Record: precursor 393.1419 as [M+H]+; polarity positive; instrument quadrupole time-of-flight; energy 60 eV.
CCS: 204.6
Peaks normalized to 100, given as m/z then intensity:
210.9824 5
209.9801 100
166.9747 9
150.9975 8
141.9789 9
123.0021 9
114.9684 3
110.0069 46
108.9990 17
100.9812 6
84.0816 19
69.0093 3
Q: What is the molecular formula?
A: C18H24N4O2S2
Q: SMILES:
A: O=C(Nc1nnc(-c2ccsc2)s1)N1CCC(OCC2CCCC2)CC1
Q: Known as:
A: 4-(cyclopentylmethoxy)-N-[5-(thiophen-3-yl)-1,3,4-thiadiazol-2-yl]piperidine-1-carboxamide
